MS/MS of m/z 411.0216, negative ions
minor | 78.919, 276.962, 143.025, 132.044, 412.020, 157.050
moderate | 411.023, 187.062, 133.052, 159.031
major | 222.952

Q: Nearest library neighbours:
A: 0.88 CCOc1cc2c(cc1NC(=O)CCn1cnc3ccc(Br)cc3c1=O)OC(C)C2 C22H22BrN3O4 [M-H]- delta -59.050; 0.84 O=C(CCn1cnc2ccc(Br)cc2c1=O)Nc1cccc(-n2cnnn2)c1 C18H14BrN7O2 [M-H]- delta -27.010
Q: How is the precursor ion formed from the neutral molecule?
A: [M-H]-
Q: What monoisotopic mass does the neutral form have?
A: 412.0283
Q: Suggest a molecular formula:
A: C17H13BrN6O2
Q: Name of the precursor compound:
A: N-(1H-1,2,3-benzotriazol-5-yl)-3-(6-bromo-4-oxo-3,4-dihydroquinazolin-3-yl)propanamide
Q: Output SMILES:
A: c12cc(NC(=O)CCn3cnc4ccc(Br)cc4c3=O)ccc1[nH]nn2
Q: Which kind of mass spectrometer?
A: Bruker timsTOF Pro 2
Q: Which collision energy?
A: 40 eV
Q: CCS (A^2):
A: 192.1
